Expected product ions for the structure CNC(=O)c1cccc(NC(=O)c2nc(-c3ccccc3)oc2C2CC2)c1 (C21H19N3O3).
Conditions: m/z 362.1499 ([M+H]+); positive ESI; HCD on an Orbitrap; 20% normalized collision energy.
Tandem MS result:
331.108:8[C20H15N2O3+] 230.081:100 212.071:8[C13H10NO2+] 184.076:14[C12H10NO+] 133.076:5[C8H9N2+] 120.044:6[C7H6NO+]
